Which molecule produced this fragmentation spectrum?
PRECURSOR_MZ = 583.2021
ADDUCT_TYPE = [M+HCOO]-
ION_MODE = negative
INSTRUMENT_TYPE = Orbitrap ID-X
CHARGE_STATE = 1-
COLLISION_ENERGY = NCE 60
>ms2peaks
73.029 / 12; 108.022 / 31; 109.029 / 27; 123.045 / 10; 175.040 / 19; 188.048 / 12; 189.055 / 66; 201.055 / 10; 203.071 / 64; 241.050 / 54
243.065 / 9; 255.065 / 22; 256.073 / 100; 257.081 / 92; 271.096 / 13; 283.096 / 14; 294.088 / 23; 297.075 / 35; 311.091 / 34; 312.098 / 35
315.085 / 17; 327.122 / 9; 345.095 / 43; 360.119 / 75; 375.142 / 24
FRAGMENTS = 360.119 C19H20O7-, 257.081 C15H13O4-, 256.073 C15H12O4-, 203.071 C12H11O3-, 189.055 C11H9O3-
FORMULA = C26H34O12
SMILES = COc1cc2c(cc1O)C(c1ccc(OC3OC(CO)C(O)C(O)C3O)c(OC)c1)C(CO)C(O)(CO)C2
NAME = (+)-Cycloolivil glucoside
REPORTED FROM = Stereospermum cylindricum
